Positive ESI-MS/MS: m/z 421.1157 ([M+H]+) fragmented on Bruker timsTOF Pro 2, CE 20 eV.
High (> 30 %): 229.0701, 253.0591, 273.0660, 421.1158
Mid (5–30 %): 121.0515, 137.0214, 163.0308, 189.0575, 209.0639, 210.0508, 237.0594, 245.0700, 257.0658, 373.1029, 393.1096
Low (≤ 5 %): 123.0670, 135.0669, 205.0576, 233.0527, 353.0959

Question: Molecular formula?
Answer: C17H12F4N8O
Question: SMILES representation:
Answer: Fc1cccc(-c2noc(C3(C(F)(F)F)CCN(c4nccn5nnnc45)C3)n2)c1
